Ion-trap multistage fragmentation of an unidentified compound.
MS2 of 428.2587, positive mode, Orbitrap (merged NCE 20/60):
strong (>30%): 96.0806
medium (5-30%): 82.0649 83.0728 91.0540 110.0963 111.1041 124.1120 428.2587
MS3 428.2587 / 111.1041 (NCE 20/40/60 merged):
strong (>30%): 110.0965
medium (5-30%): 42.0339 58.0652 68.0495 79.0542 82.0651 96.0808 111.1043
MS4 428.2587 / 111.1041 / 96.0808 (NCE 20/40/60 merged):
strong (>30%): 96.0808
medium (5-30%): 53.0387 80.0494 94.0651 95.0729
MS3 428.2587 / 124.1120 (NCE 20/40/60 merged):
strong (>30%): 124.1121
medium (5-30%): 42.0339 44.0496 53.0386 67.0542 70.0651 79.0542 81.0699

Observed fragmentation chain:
C29H34NO2+, minus C22H21O2 gives C7H13N+, minus CH3 gives C6H10N+
C29H34NO2+, minus C21H20O2 gives C8H14N+
- Adduct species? [M]+
- Which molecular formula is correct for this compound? C29H34NO2+
- Chemical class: Diphenylmethanes
- What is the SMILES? c1ccccc1C(O)(c1ccccc1)C12CC[N+](CCOCc3ccccc3)(CC1)CC2
- Compound: Umeclidinium
